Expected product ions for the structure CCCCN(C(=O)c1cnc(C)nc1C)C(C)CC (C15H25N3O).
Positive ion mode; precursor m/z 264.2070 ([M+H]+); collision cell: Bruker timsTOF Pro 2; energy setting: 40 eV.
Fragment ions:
BEGIN PEAKS
  135.0557; 100
  94.0292; 78
  96.0449; 30
  107.0609; 25
  137.0714; 25
  152.0821; 13
  80.0501; 12
  72.0814; 9
  109.0766; 8
  66.0346; 7
  128.1437; 5
  111.0559; 4
  130.1596; 4
  134.0716; 3
END PEAKS
